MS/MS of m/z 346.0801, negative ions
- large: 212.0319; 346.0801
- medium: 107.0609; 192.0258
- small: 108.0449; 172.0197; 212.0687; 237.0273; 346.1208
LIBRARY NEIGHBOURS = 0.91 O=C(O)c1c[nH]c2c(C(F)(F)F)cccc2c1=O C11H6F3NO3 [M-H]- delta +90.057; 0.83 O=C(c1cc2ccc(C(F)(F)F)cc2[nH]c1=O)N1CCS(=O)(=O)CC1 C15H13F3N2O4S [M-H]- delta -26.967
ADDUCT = [M-H]-
NEUTRAL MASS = 347.0882
FORMULA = C17H12F3N3O2
FRAGMENTS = 107.0609 C6H7N2-
SMILES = Cc1ccnc(NC(=O)c2c[nH]c3c(C(F)(F)F)cccc3c2=O)c1
INSTRUMENT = Orbitrap ID-X
COLLISION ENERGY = NCE 20/45/60 merged
